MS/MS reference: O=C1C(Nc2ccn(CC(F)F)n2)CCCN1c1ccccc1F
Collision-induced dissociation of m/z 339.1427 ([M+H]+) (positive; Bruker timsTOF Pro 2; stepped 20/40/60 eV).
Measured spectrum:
95.0296 = 2 C6H4F+
122.0406 = 14 C7H5FN+
148.0677 = 11 C5H8F2N3+
158.0530 = 7 C6H6F2N3+
162.0721 = 2
164.0877 = 100
200.1001 = 9
339.1434 = 29 C16H18F3N4O+
